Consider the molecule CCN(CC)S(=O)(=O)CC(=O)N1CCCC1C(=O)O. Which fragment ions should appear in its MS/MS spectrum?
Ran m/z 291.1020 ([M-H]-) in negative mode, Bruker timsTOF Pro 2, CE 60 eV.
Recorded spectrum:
BEGIN PEAKS
* 114.056 -> 1.000 (C5H8NO2-)
* 103.958 -> 0.848 (C2O3S-)
* 110.025 -> 0.473 (C5H4NO2-)
* 138.057 -> 0.234 (C7H8NO2-)
* 138.052 -> 0.057
* 112.039 -> 0.021 (C5H6NO2-)
END PEAKS
CCS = 164.3
